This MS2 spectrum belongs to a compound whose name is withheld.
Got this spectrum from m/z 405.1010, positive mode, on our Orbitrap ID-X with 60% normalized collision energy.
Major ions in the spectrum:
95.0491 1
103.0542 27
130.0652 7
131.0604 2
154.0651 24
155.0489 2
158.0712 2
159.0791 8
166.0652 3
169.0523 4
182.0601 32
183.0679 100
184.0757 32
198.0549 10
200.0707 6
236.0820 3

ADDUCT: [M+H]+
FORMULA: C21H16N4O3S
GROUPS: lactam; sulfonamide; benzene ring; pyrazole
SMILES: CN1C(=O)c2cccc3c(S(=O)(=O)Nc4cc(-c5ccccc5)[nH]n4)ccc1c23
